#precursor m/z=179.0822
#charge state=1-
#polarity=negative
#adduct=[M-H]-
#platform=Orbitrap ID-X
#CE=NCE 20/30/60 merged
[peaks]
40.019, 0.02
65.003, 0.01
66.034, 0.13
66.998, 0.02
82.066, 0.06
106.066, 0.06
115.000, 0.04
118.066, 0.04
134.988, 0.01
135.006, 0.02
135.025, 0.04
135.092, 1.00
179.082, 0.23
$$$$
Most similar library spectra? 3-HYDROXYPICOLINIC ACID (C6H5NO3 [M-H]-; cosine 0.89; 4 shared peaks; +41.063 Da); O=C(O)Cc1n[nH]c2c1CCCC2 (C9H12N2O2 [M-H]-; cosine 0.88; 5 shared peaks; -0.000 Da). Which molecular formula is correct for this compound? C9H12N2O2. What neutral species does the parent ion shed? CO2 (carbon dioxide) to 135.092. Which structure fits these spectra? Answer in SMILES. c1(C(=O)O)c2c(nn1C)CCCC2.
